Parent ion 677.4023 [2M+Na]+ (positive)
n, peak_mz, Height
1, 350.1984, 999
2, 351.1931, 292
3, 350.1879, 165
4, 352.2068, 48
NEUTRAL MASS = 327.2059
FORMULA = C18H25N5O
INSTRUMENT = Bruker timsTOF Pro 2
COLLISION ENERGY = 20 eV
CCS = 257.6
